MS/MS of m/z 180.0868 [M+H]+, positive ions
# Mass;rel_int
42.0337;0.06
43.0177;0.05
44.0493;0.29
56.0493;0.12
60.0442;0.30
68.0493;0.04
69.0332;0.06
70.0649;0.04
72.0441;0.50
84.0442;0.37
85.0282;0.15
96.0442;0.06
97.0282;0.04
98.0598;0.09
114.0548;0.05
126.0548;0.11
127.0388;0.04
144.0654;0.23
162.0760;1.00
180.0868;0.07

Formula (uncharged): C6H13NO5. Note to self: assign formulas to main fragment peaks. 162.0760 C6H12NO4+; 144.0654 C6H10NO3+; 85.0282 C4H5O2+; 84.0442 C4H6NO+; 72.0441 C3H6NO+; 60.0442 C2H6NO+; 56.0493 C3H6N+; 44.0493 C2H6N+. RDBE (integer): 1. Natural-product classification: Carbohydrates; Aminosugars and aminoglycosides. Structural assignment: C(=O)C(N)C(O)C(O)C(O)CO. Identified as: (2R,3R,4S,5R)-2-amino-3,4,5,6-tetrahydroxyhexanal. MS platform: Orbitrap ID-X, MSn scans merged into one pseudo-MS2. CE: merged NCE 15/20/40/60.
